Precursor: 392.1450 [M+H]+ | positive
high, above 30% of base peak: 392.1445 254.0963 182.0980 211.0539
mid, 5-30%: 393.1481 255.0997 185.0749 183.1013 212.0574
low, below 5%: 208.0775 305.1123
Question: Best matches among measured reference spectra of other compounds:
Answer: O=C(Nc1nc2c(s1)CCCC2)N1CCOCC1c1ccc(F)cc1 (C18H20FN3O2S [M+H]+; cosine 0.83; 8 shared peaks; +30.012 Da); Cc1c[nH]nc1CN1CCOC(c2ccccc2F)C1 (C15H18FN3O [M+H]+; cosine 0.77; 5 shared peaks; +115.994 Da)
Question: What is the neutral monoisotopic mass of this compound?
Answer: 391.1366
Question: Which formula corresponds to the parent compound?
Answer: C19H22FN3O3S
Question: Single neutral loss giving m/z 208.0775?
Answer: C8H12N2OS
Question: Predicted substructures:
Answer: urea; benzene ring; morpholine; thiazole; aryl fluoride
Question: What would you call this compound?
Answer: 3-(4-fluorophenyl)-N-[5-(oxan-4-yl)-1,3-thiazol-2-yl]morpholine-4-carboxamide
Question: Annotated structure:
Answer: c1cc(F)ccc1C1COCCN1C(=O)Nc1ncc(C2CCOCC2)s1
Question: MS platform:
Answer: Bruker timsTOF Pro 2
Question: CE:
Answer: 20 eV
Question: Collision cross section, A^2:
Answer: 193.5
